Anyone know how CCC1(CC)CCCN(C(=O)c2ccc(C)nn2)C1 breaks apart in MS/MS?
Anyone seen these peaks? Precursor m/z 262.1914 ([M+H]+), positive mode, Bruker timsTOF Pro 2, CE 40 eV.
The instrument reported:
150.0668 (38), 138.0669 (23), 121.0400 (100), 95.0605 (11), 93.0451 (36), 83.0853 (13), 69.0699 (12), 65.0386 (18)
